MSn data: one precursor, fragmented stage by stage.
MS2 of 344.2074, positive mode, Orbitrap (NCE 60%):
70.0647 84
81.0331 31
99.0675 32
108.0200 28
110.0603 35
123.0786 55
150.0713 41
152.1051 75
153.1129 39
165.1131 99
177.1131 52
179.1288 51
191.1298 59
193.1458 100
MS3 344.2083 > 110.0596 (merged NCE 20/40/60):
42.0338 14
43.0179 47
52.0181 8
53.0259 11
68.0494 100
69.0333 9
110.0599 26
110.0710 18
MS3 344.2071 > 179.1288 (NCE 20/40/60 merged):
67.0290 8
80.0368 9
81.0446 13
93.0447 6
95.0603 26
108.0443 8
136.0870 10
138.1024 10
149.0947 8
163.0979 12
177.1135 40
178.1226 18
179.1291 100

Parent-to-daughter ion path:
C18H26N5O2+ -(C12H18N4O)-> C6H8NO+
C18H26N5O2+ -(C9H11NO2)-> C9H15N4+
Q: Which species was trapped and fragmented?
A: [M+H]+
Q: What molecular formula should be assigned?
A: C18H25N5O2
Q: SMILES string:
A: Cc1noc(C)c1CCC(=O)N1CCC(c2nc(C3CC3)n[nH]2)CC1
Q: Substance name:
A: 1-[4-(5-CYCLOPROPYL-4H-1,2,4-TRIAZOL-3-YL)PIPERIDIN-1-YL]-3-(3,5-DIMETHYL-1,2-OXAZOL-4-YL)PROPAN-1-ONE
